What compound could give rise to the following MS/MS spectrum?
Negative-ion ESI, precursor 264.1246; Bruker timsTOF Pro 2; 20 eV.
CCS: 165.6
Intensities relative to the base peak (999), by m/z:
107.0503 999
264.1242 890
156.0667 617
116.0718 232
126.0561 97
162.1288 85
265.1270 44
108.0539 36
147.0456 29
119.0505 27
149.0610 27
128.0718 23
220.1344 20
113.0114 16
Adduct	[M-H]-
Formula	C14H19NO4
Smiles	Cc1ccccc1OCC(=O)NC(C(=O)O)C(C)C
